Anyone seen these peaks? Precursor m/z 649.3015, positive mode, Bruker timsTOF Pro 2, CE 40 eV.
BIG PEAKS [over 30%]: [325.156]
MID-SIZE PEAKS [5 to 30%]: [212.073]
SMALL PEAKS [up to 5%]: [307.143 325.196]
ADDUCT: [2M+H]+
FORMULA: C19H20N2O3
SMILES: COc1ccc(C(=O)N2CC(O)C3(CC3)C2)cc1-c1ccccn1
NAME: 5-[4-methoxy-3-(pyridin-2-yl)benzoyl]-5-azaspiro[2.4]heptan-7-ol
